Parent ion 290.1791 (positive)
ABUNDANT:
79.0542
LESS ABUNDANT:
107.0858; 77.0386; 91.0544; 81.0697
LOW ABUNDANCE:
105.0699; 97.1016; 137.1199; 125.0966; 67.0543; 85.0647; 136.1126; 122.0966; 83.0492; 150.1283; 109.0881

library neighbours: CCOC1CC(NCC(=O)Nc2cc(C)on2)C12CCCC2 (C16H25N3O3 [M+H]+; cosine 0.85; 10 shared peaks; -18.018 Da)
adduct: [M+H]+
formula: C14H27NO3S
fragments: 107.0858 C8H11+, 79.0542 C6H7+, 77.0386 C6H5+
groups: sulfone, tertiary amine
smiles: CCOC1CC(N(C)CCS(C)(=O)=O)C12CCCC2
instrument: Bruker timsTOF Pro 2
collision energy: 40 eV
ccs: 165.0
